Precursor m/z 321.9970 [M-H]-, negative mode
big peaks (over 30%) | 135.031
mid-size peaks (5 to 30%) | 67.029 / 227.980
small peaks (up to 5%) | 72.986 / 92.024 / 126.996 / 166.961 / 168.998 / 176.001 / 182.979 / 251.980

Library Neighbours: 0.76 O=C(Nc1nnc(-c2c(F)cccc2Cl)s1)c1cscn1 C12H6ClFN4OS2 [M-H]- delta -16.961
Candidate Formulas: C12H7ClFN5OS (-0.3 ppm), C12H13Cl2FNO2P (-0.7 ppm), C15H6ClN5S (+3.2 ppm), C7H16Cl2N3O3PS (+4.9 ppm), C7H9F4N3O3S2 (+6.6 ppm); 83 CHNOPSFCl formulas within 10 ppm
Formula: C12H7ClFN5OS
Fragments: 227.980 C8H4ClFN3S-; 67.029 C3H3N2-
Smiles: O=C(Nc1nnc(-c2c(F)cccc2Cl)s1)c1cc[nH]n1
Name: N-[5-(2-chloro-6-fluorophenyl)-1,3,4-thiadiazol-2-yl]-1H-pyrazole-3-carboxamide
Instrument: Bruker timsTOF Pro 2
Collision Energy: 40 eV
Ccs: 178.9
